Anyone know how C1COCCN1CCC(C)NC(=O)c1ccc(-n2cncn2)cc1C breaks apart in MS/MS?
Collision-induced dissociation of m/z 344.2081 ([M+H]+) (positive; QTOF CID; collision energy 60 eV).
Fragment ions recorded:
77.0390:7[C6H5+] 78.0339:4[C5H4N+] 104.0503:48[C7H6N+] 131.0611:12[C8H7N2+] 132.0452:43[C8H6NO+] 158.0719:16[C9H8N3+] 159.0561:26 186.0669:100[C10H8N3O+]
Ion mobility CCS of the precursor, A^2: 189.0
